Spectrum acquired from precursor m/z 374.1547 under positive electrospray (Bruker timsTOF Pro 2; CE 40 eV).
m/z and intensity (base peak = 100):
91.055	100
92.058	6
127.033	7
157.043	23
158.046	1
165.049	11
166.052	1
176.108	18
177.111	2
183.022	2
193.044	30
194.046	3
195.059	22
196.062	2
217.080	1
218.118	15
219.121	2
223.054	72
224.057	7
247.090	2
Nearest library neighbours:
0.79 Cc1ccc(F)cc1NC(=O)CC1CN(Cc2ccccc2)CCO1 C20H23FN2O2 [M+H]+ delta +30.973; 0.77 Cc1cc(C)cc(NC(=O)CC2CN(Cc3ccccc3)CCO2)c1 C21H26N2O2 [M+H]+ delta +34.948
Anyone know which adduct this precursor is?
[M+H]+
Mass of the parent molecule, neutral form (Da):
373.1460
Which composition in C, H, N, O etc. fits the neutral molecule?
C19H23N3O3S
Give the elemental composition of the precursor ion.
C19H24N3O3S+
Which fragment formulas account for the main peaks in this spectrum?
218.118 C13H16NO2+; 195.059 C9H11N2OS+; 193.044 C9H9N2OS+; 176.108 C11H14NO+; 165.049 C8H9N2S+; 157.043 C6H9N2OS+; 127.033 C5H7N2S+; 91.055 C7H7+
The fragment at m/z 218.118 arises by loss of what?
C6H8N2OS
Resolved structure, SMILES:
O=C(CC1CN(Cc2ccccc2)CCO1)Nc1nc2c(s1)COCC2
